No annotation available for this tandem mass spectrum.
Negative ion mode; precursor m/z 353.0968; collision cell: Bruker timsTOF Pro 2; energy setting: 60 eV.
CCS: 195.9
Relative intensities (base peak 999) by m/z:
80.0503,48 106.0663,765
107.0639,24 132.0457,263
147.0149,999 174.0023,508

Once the [M-H]- adduct is accounted for, M = 353.0968 + 1.0073 = 354.1041 Da.
Formula: C19H18N2O3S, +0.7 ppm, RDBE 12 (one of 107 candidates at 10 ppm).
Sub-formulas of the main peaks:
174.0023 C9H4NOS-, loss of C10H13NO2
147.0149 C8H5NS-, loss of C11H12NO3
132.0457 C8H6NO-, loss of C11H11NO2S
106.0663 C7H8N-, loss of C12H9NO3S
80.0503 C5H6N-, loss of C14H11NO3S
The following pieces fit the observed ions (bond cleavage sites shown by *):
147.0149 *Nc1ccc2sc(*)cc2c1
132.0457 *C(=O)Cc1ccc(C)nc1
106.0663 *Cc1ccc(C)nc1
80.0503 *c1ccc(*)nc1
Thus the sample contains ethyl 5-[2-(6-methylpyridin-3-yl)acetamido]-1-benzothiophene-2-carboxylate (C19H18N2O3S), drawn as CCOC(=O)c1cc2cc(NC(=O)Cc3ccc(C)nc3)ccc2s1.
